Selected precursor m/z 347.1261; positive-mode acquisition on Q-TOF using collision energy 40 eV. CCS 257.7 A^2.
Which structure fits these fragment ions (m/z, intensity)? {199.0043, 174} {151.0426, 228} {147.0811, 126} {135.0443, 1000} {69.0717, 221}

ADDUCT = [M+NH4]+
FORMULA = C14H19NO6S
FRAGMENTS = 199.0043 C8H7O4S+; 135.0443 C8H7O2+; 69.0717 C5H9+
SMILES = O1COc2cc(C)c(S(=O)(=O)NC(C(=O)O)C(C)CC)cc21
NAME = 3-methyl-2-(6-methyl-1,3-dioxaindane-5-sulfonamido)pentanoic acid
